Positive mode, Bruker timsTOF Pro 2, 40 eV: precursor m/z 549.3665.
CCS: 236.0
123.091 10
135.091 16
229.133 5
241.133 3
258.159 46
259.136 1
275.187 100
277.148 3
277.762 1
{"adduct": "[2M+H]+", "formula": "C15H22N4O", "fragments": "275.187 C15H23N4O+; 258.159 C15H20N3O+; 229.133 C14H17N2O+; 135.091 C8H11N2+; 123.091 C7H11N2+", "smiles": "C1(c2cc(CNC(=O)C3CC(N)C4CC34)n(C)n2)CC1"}
